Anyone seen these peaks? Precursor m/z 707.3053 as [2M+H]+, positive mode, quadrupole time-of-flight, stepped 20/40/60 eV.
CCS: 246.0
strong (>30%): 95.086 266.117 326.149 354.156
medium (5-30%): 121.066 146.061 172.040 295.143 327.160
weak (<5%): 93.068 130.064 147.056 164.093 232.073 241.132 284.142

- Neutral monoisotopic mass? 353.1488
- Which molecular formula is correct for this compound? C18H19N5O3
- Fragment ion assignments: 354.156 C18H20N5O3+, 326.149 C18H20N3O3+, 295.143 C18H19N2O2+, 266.117 C17H16NO2+, 172.040 C10H6NO2+, 146.061 C9H8NO+, 121.066 C8H9O+, 95.086 C7H11+
- Proposed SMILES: C#CCCC1(CCC(=O)Nc2ccc(C3CC(=O)NC(=O)N3)cc2)N=N1
